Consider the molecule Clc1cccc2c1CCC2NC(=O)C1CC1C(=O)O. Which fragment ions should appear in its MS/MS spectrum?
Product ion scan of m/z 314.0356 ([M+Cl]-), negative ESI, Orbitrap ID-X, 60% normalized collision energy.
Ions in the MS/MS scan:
41.9981 24
84.0450 100
149.0157 68
